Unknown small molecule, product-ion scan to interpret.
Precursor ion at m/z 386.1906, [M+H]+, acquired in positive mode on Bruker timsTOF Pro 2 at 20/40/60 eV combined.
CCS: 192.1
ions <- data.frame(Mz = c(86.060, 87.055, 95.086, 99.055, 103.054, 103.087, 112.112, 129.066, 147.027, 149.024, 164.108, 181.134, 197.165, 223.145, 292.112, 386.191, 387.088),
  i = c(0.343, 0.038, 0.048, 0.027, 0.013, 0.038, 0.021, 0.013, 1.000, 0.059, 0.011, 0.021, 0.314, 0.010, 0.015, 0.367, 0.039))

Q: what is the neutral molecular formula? C21H27N3O2S. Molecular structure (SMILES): C1CCCCC12CN(C(=O)NCc1csc3ccccc13)CCN2C(C)=O.
